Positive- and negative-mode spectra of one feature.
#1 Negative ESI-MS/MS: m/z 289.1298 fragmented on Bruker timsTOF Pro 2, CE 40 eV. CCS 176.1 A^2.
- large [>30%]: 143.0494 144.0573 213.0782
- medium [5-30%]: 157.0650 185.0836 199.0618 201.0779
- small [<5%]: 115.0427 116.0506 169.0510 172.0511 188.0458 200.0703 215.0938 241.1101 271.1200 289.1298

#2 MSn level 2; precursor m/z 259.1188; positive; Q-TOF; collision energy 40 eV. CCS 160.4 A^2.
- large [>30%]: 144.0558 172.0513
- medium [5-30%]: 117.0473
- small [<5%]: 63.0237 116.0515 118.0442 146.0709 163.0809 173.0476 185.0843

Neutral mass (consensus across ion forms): 290.1371 from 289.1298 as [M-H]-, 290.1377 from 259.1188 as [M+H-CH3OH]+
What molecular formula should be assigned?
C14H18N4O3
Q: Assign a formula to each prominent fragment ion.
from the [M+H-CH3OH]+ precursor, 172.0513 C9H6N3O+, 144.0558 C8H6N3+
SMILES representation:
COCC(O)CN(C)C(=O)c1ccc(-c2ncn[nH]2)cc1
